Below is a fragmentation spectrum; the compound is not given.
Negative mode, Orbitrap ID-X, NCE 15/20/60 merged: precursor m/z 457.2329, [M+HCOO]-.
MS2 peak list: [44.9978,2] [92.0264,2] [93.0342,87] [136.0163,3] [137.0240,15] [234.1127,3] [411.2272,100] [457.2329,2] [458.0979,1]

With [M+HCOO]- as the ion type, we get M = 457.2329 - 44.9982 = 412.2347.
Only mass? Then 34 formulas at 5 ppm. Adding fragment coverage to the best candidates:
C17H29FN8O3 +0.1 ppm, 100%
C15H31F3N8S +0.6 ppm, 100%
C24H32N2O4 -3.7 ppm, 100%
Equal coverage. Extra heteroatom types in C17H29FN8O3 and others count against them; C24H32N2O4 stands (-3.7 ppm, RDBE 10).
Here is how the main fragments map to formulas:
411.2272 C24H31N2O4-, loss of formic acid from the adduct (CH2O2)
137.0240 C7H5O3-, loss of C18H28N2O3
93.0342 C6H5O-, loss of C19H28N2O5
Possible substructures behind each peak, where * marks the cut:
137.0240 *Oc1ccc(C(=O)O)cc1
93.0342 *Oc1ccc(*)cc1
Spectrum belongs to trans-AUCB (C24H32N2O4); structure given as O=C(NC1CCC(Oc2ccc(C(=O)O)cc2)CC1)NC12CC3CC(CC(C3)C1)C2.
What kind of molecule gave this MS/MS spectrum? Benzoic acids and derivatives
